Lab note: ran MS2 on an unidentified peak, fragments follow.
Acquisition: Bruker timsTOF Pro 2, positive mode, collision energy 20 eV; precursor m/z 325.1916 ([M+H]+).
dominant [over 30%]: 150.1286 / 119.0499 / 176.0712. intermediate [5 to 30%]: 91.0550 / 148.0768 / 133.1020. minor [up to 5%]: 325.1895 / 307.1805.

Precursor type [M+H]+; M(neutral) = 325.1916 - 1.0073 = 324.1843 Da.
Elemental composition C20H24N2O2 (+1.7 ppm, RDBE 10), picked from 27 formulas within 10 ppm.
What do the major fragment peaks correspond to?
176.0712 C10H10NO2+, loss of C10H15N
150.1286 C10H16N+, loss of C10H9NO2
148.0768 C9H10NO+, loss of C11H15NO
119.0499 C8H7O+, loss of C12H18N2O
91.0550 C7H7+, loss of C13H18N2O2; benzyl/tropylium
Fragment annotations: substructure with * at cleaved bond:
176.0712 *C(=O)CNC(=O)c1cccc(C)c1
150.1286 *NC(C)CCc1ccccc1
148.0768 *CNC(=O)c1cccc(C)c1
119.0499 *C(=O)c1cccc(C)c1
So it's Cc1cccc(C(=O)NCC(=O)NC(C)CCc2ccccc2)c1, which fits C20H24N2O2.
